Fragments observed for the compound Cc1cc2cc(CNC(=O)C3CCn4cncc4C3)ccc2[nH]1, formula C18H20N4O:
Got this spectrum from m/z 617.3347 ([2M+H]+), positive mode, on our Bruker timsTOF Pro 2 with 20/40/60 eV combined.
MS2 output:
{"peak_list": [[144.081, 10], [166.101, 13], [309.170, 100]]}
CCS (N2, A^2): 245.1
